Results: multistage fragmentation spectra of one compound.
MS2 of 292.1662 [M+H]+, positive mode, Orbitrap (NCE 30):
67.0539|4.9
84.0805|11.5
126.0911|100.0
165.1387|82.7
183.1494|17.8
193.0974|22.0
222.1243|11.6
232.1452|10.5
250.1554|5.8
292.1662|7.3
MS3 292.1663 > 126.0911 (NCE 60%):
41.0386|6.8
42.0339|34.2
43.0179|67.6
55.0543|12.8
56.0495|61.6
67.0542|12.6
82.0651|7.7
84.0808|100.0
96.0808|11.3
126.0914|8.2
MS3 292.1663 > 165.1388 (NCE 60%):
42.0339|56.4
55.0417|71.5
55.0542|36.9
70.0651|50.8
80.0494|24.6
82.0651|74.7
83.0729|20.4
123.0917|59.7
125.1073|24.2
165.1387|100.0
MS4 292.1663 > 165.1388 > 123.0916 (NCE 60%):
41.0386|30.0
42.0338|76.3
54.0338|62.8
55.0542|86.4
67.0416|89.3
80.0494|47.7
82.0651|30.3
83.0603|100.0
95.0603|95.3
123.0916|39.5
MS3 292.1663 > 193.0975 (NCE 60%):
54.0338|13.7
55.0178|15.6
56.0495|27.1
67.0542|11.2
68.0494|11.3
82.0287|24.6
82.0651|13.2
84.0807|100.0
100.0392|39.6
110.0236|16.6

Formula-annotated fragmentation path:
C15H22N3O3+ -(C8H10N2O2)-> C7H12NO+
C15H22N3O3+ -(C5H5NO3)-> C10H17N2+ -(C3H6)-> C7H11N2+
C15H22N3O3+ -(C5H9NO)-> C10H13N2O2+
Which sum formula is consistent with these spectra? C15H21N3O3
Proposed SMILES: CC(=O)N(CC1CCCN1C(=O)Cc1ccon1)C1CC1
